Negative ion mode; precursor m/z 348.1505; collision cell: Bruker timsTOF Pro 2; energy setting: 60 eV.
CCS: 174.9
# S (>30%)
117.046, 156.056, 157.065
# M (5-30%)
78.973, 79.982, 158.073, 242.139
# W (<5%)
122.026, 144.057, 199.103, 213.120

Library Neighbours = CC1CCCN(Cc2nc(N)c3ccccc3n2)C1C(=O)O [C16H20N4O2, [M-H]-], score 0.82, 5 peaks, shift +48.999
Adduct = [M-H]-
Neutral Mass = 349.1572
Candidate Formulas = C16H29ClNO3P (+1.2 ppm), C16H23N5O2S (+1.5 ppm), C9H26ClFN7O2P (+5.6 ppm), C10H23ClF3N7O (-7.7 ppm); 52 CHNOPSFCl formulas within 10 ppm
Formula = C16H23N5O2S
Fragments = 242.139 C13H16N5-, 158.073 C9H8N3-, 144.057 C8H6N3-, 79.982 H2NO2S-, 78.973 HNO2S-
Name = 2-{[4-(propane-1-sulfonyl)piperazin-1-yl]methyl}quinazolin-4-amine
Smiles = CCCS(=O)(=O)N1CCN(Cc2nc(N)c3ccccc3n2)CC1
